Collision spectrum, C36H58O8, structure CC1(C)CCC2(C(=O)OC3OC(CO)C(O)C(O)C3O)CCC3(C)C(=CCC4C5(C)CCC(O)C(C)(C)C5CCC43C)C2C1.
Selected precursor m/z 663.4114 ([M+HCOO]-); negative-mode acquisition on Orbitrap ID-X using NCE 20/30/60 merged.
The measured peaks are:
44.998|10 (CHO2-); 59.013|3 (C2H3O2-); 101.024|2 (C4H5O3-); 119.034|2 (C4H7O4-); 207.050|21 (C7H11O7-); 455.353|100 (C30H47O3-); 617.405|6 (C36H57O8-); 663.411|12
